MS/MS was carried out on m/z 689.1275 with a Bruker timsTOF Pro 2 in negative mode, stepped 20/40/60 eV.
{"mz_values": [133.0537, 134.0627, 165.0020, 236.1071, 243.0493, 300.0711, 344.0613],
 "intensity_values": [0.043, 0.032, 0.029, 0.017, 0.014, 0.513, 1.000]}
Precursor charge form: [2M-H]-
Write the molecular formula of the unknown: C17H15NO5S
Functional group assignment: carboxylic acid, amide, sulfone, benzene ring
Annotated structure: O=S1(=O)CC(N(C)C(=O)c2ccc(C(=O)O)cc2)c2ccccc21
